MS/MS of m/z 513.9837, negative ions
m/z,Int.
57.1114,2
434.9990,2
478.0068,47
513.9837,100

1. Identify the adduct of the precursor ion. [M-H]-
2. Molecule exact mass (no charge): 514.9921
3. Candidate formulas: C14H8F3N3O15 (+0.4 ppm), C19H16Cl2F4NO3PS (+1.6 ppm), C20H13Cl2F2N3O5S (-2.2 ppm); 268 CHNOPSFCl formulas within 5 ppm
4. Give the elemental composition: C20H13Cl2F2N3O5S
5. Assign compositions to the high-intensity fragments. 478.0068 C20H11ClF2N3O5S-
6. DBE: 14
7. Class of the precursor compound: Benzofurans / Dibenzofurans
8. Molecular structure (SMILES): CS(=O)(=O)Nc1ccc2oc3c(OC(F)F)ccc(C(=O)Nc4c(Cl)cncc4Cl)c3c2c1
9. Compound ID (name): Oglemilast
10. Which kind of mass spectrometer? Orbitrap ID-X
11. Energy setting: NCE 20%
